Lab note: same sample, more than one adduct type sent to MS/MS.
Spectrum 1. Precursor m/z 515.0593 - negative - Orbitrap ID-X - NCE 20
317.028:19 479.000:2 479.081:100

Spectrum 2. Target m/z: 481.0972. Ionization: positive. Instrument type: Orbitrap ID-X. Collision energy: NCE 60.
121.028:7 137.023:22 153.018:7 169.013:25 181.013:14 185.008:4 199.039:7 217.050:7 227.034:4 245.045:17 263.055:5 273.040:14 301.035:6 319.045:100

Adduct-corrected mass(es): 480.0899 from 515.0593 as [M+Cl]-; 480.0899 from 481.0972 as [M+H]+.
Q: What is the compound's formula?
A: C21H20O13
Q: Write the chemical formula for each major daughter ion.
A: from the [M+H]+ precursor, 319.045 C15H11O8+; 301.035 C15H9O7+; 273.040 C14H9O6+; 181.013 C8H5O5+; 153.018 C7H5O4+
Q: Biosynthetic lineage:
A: Shikimates and Phenylpropanoids / Flavonoids
Q: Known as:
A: Quercetagitrin
Q: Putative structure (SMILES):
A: c1cc(O)c(O)cc1-c1oc2cc(OC3OC(CO)C(O)C(O)C3O)c(O)c(O)c2c(=O)c1O
